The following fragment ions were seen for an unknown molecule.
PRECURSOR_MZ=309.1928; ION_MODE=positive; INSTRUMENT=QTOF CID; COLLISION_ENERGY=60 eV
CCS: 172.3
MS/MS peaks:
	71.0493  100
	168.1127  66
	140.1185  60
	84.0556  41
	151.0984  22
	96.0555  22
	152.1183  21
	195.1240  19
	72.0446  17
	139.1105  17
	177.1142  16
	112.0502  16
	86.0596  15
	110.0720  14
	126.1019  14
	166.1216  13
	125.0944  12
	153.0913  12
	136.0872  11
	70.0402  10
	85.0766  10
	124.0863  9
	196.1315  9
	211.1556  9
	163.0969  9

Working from [M+H]+: M = 309.1928 - 1.0073 = 308.1855 Da.
Accurate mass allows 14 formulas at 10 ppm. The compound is C15H24N4O3 (+2.2 ppm, 6 rings plus double bonds).
Top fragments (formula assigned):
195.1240 C9H15N4O+, loss of C6H10O2
168.1127 C8H14N3O+, loss of C7H11NO2
152.1183 C8H14N3+, loss of C7H11NO3
151.0984 C7H11N4+, loss of C8H14O3
140.1185 C7H14N3+, loss of C8H11NO3
96.0555 C4H6N3+, loss of C11H19NO3
84.0556 C3H6N3+, loss of C12H19NO3
72.0446 C3H6NO+, loss of C12H19N3O2
71.0493 C4H7O+, loss of C11H18N4O2
Cleavage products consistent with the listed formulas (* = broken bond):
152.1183 *CC(*)c1nc(C(C)(C)C)n[nH]1
140.1185 *C(*)c1nc(C(C)(C)C)n[nH]1
71.0493 *C1CCCO1
Verdict: C1CN(C(=O)C2CCCO2)CC(c2nc(C(C)(C)C)n[nH]2)O1 (formula C15H24N4O3).
